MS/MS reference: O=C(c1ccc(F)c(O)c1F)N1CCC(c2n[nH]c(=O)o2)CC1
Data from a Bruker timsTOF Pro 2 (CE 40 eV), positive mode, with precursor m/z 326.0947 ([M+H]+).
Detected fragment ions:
mz,intensity
101.0201,58
129.0155,87
157.0106,999
